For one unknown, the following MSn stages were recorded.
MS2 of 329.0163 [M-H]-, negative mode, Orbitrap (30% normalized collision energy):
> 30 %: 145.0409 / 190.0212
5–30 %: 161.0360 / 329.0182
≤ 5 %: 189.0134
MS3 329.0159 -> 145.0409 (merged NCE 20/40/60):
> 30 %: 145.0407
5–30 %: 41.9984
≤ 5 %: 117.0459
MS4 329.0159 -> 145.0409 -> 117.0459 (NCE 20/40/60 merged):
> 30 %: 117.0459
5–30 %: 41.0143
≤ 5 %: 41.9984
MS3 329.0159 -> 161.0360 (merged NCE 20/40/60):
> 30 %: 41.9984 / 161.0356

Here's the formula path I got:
C16H10ClN2O2S- -(C8H5ClOS)-> C8H5N2O- -(CO)-> C7H5N2-
Neutral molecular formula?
C16H11ClN2O2S
Which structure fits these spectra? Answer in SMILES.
c1(C(=O)CSc2nc(=O)c3ccccc3[nH]2)ccc(Cl)cc1
